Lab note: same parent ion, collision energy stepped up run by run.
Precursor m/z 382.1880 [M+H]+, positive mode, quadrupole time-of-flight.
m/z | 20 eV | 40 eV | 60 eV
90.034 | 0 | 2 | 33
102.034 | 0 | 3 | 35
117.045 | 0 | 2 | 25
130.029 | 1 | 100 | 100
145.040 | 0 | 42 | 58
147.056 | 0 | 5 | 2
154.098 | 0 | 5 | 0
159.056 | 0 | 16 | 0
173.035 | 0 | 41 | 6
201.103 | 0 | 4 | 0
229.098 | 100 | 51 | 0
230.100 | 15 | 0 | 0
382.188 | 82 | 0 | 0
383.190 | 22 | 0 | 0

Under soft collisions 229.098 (C13H13N2O2+) leads; under hard collisions 130.029 (C8H4NO+) leads.
Formula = C20H23N5O3
Smiles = Cc1noc(C2CCN(C(=O)c3nn(CC(C)C)c(=O)c4ccccc34)C2)n1
Name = 4-[3-(3-methyl-1,2,4-oxadiazol-5-yl)pyrrolidine-1-carbonyl]-2-(2-methylpropyl)-1,2-dihydrophthalazin-1-one
